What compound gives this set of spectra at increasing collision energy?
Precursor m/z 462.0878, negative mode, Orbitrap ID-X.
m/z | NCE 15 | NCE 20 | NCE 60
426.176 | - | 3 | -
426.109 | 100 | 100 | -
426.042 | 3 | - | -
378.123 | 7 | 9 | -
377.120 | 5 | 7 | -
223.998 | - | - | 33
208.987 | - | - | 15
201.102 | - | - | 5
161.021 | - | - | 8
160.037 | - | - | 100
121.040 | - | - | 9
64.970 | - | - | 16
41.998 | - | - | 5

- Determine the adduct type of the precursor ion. [M+Cl]-
- Formula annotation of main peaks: 426.109 C19H19F3N3O3S-
- Deduce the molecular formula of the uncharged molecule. C19H20F3N3O3S
- Predicted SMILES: O=C(c1ccncc1)N1CCC(CNS(=O)(=O)c2ccc(C(F)(F)F)cc2)CC1
